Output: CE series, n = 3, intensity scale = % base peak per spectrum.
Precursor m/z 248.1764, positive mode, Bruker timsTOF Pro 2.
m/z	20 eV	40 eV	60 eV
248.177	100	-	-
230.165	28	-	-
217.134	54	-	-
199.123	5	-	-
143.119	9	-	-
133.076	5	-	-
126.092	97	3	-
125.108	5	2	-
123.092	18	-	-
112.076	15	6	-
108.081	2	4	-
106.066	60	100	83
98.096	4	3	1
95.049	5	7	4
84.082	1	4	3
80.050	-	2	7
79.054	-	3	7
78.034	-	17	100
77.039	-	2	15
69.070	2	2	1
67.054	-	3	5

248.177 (C14H22N3O+) rules the low-energy spectrum, and 78.034 (C5H4N+) rules the high-energy one.
1. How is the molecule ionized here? [M+H]+
2. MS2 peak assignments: 230.165 C14H20N3+; 217.134 C13H17N2O+; 126.092 C7H12NO+; 123.092 C7H11N2+; 112.076 C6H10NO+; 106.066 C7H8N+; 78.034 C5H4N+; 77.039 C6H5+
3. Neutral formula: C14H21N3O
4. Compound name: N-methyl-2-{[1-(pyridin-2-yl)ethyl]amino}cyclopentane-1-carboxamide
5. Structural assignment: CNC(=O)C1CCCC1NC(C)c1ccccn1
